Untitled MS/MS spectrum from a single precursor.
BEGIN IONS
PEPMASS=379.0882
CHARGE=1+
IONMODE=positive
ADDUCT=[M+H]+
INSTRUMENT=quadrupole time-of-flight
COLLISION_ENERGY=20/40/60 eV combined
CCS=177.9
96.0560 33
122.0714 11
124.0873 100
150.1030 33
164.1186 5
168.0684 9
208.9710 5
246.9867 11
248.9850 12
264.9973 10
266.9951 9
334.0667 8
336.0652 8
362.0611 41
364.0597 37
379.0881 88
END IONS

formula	C15H19BrN6O
smiles	CCn1cnnc1C1CCCN(c2cc(Br)cnc2C(N)=O)C1
